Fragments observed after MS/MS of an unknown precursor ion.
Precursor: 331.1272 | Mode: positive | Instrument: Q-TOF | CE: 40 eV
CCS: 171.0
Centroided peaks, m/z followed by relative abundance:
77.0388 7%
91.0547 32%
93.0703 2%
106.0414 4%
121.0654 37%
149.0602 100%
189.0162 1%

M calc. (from [M+H]+): 331.1272 - 1.0073 = 330.1199 Da
Mass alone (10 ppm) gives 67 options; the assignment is C15H17F3N2O3, error +2.4 ppm, RDBE 7.
Major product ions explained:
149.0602 C9H9O2+, loss of C6H9F3N2O
106.0414 C7H6O+, loss of C8H12F3N2O2
91.0547 C7H7+, loss of C8H11F3N2O3
77.0388 C6H5+, loss of C9H13F3N2O3; phenyl
The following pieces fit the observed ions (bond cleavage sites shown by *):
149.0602 *C(=O)c1ccc(C)c(OC)c1
91.0547 *c1ccc(C)c(*)c1
With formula C15H17F3N2O3, the structure that explains the spectrum is COc1cc(C(=O)N2CC(C(N)=O)C(C(F)(F)F)C2)ccc1C.
